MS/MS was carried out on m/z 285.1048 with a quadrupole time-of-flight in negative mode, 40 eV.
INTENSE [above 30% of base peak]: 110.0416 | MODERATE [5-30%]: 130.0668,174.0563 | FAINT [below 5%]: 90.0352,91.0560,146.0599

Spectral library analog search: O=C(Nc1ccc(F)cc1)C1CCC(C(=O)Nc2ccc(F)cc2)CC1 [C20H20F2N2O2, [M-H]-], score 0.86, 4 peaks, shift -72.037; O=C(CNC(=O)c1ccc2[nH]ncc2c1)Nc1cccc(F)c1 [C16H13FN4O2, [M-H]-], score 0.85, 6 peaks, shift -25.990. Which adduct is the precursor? [M-H]-. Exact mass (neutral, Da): 286.1118. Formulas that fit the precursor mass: C16H15FN2O2 (+1.1 ppm), C9H23N2O4PS (+1.6 ppm), C12H24Cl2O3 (+6.4 ppm), C11H21F2O4P (-8.7 ppm); 32 CHNOPSFCl formulas within 10 ppm. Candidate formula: C16H15FN2O2. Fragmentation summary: 174.0563 C10H8NO2-, 130.0668 C9H8N-, 110.0416 C6H5FN-. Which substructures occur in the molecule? amide, benzene ring, aryl fluoride. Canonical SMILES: Cc1ccc(C(=O)NCC(=O)Nc2ccc(F)cc2)cc1.
